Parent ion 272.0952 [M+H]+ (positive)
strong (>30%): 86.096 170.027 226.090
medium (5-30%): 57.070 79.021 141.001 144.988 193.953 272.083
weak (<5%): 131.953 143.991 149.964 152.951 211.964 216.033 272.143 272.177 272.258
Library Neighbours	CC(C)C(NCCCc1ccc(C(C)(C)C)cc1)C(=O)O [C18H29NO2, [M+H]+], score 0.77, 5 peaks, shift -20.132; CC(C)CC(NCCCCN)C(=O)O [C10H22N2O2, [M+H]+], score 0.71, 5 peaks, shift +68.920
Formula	C12H17NO4S
Groups	carboxylic acid, sulfonamide, benzene ring
Smiles	CC(C)CN(CC(=O)O)S(=O)(=O)c1ccccc1
Instrument	Orbitrap ID-X
Collision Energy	15% (normalized)
